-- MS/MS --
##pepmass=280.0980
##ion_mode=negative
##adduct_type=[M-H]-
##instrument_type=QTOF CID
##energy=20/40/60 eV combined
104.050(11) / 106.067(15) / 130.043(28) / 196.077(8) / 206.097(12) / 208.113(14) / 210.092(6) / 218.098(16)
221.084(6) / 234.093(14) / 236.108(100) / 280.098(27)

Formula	C17H15NO3
Fragments	236.108 C16H14NO-, 234.093 C16H12NO-, 218.098 C16H12N-, 208.113 C15H14N-, 206.097 C15H12N-, 130.043 C9H6O-, 106.067 C7H8N-, 104.050 C7H6N-
Smiles	Cc1ccc(NC(=O)C2Cc3ccccc32)cc1C(=O)O
